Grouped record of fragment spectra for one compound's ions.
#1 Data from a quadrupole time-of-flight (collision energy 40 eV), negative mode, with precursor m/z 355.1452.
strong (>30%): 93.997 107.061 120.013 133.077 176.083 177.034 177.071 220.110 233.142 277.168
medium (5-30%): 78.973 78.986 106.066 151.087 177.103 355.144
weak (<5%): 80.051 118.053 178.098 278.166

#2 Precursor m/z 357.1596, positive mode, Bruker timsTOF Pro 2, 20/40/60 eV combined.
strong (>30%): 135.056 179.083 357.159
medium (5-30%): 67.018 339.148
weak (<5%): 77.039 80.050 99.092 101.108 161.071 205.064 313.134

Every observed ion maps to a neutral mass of 356.1525 from 355.1452 as [M-H]-; 356.1523 from 357.1596 as [M+H]+.
formula	C15H24N4O4S
fragments	from the [M-H]- precursor, 176.083 C9H10N3O-; 133.077 C8H9N2-; 120.013 C3H6NO2S-; 107.061 C6H7N2-; 93.997 CH4NO2S-
name	rac-1-[(5R,7S)-5,7-dimethyl-1H,4H,5H,7H-pyrano[3,4-c]pyrazole-3-carbonyl]-4-methanesulfonyl-1,4-diazepane
smiles	CC1Cc2c(C(=O)N3CCCN(S(C)(=O)=O)CC3)n[nH]c2C(C)O1
